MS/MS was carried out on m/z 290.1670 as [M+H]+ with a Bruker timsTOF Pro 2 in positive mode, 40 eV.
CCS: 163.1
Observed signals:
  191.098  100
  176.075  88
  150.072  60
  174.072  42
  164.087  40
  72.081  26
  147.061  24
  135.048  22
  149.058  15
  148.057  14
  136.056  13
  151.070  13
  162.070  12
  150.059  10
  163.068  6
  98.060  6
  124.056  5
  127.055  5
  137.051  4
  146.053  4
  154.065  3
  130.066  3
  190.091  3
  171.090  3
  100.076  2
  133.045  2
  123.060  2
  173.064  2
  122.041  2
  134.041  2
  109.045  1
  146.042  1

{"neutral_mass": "289.1590", "precursor_ion": "C16H21FN3O+", "diagnostic_ions": "72.081 = valine immonium", "formula": "C16H20FN3O", "rdbe": "8", "groups": "amide; aniline nitrogen; nitrile; benzene ring; pyrrolidine; aryl fluoride", "smiles": "CC(C)C(Nc1ccc(F)cc1C#N)C(=O)N1CCCC1"}
